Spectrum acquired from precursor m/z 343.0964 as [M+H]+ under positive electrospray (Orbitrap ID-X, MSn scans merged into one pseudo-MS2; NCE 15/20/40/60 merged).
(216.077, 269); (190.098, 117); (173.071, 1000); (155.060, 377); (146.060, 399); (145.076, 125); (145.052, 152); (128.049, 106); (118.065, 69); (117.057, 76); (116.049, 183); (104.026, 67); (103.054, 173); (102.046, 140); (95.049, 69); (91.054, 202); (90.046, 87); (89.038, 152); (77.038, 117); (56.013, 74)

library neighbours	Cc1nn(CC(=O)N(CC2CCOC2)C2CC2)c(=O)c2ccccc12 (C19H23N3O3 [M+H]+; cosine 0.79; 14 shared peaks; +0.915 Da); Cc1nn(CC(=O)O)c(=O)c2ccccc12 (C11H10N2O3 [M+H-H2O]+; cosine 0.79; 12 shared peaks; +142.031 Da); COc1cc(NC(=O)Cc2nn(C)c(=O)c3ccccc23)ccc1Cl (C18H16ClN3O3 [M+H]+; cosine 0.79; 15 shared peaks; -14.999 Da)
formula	C17H15ClN4O2
fragments	216.077 C11H10N3O2+; 190.098 C10H12N3O+; 173.071 C10H9N2O+; 155.060 C10H7N2+; 145.076 C9H9N2+; 77.038 C6H5+; 56.013 C2H2NO+
smiles	Cn1nc(CNC(=O)Nc2ccccc2Cl)c2ccccc2c1=O
